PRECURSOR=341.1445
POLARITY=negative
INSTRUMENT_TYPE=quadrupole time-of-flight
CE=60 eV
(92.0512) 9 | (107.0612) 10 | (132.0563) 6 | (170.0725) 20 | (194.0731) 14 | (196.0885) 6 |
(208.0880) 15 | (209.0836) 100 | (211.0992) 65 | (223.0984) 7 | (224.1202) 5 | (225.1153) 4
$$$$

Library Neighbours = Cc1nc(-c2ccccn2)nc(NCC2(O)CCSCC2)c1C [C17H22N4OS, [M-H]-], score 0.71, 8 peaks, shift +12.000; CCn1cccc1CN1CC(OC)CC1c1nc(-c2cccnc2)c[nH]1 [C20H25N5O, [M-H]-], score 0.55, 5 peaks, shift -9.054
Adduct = [M-H]-
Candidate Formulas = C18H22N4OS (+1.0 ppm), C17H24ClFN2O2 (+2.2 ppm), C13H28FN2O3PS (-7.2 ppm); 54 CHNOPSFCl formulas within 10 ppm
Formula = C18H22N4OS
Precursor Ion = C18H21N4OS-
Fragments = 211.0992 C12H11N4-, 209.0836 C12H9N4-, 208.0880 C13H10N3-, 194.0731 C12H8N3-, 170.0725 C10H8N3-
Groups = alcohol, thioether, pyridine, pyrimidine
Name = 4-({[2-(pyridin-2-yl)-5H,6H,7H-cyclopenta[d]pyrimidin-4-yl]amino}methyl)thian-4-ol
Smiles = n1ccccc1-c1nc2c(c(NCC3(O)CCSCC3)n1)CCC2
